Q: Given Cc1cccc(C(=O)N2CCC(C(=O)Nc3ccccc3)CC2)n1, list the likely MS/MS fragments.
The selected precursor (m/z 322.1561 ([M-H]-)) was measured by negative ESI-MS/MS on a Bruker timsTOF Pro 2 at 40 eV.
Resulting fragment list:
Abundant, 30-100%: 92.052
Less abundant, 5-30%: 135.056 / 203.119
Low abundance, 0-5%: 117.047 / 185.107 / 186.094 / 322.156
